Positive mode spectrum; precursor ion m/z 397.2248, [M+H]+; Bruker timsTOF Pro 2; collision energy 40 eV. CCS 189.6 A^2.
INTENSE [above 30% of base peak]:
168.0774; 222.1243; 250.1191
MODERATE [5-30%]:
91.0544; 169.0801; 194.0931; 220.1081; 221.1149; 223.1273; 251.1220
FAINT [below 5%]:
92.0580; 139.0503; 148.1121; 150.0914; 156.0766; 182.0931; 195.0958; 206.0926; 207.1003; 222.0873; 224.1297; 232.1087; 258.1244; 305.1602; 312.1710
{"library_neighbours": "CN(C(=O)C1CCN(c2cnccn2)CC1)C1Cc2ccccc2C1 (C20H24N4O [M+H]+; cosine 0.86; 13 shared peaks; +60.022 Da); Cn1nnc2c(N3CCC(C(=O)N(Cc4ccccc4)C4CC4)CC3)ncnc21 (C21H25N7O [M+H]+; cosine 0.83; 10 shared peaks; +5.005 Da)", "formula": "C22H28N4O3", "groups": "amide, methoxy, benzene ring, piperidine, pyrimidine", "smiles": "COc1cc(OC)nc(N2CCC(C(=O)N(Cc3ccccc3)C3CC3)CC2)n1"}
